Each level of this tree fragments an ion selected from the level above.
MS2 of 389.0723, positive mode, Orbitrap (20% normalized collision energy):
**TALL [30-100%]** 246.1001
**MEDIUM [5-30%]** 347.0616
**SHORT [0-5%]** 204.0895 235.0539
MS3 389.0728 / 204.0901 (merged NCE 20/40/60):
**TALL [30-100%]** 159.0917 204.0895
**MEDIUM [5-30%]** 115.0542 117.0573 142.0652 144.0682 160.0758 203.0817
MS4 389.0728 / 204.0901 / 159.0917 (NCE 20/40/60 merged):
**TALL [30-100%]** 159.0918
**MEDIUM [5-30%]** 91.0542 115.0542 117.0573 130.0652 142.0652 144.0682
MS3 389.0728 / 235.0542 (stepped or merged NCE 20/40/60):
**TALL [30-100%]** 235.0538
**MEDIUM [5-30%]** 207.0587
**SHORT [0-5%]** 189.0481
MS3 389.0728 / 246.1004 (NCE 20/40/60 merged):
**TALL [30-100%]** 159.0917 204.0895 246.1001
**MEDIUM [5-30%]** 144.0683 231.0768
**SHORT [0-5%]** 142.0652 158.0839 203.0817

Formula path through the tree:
C19H18ClN2O3S+, minus C8H6ClOS gives C11H12N2O2+, minus CHO2 gives C10H11N2+
C19H18ClN2O3S+, minus C6H4ClS gives C13H14N2O3+
Adduct	[M+H]+
Formula	C19H17ClN2O3S
Smiles	CC(=O)Nc1cccc2c1c(Sc1ccc(Cl)cc1)c(C)n2CC(=O)O
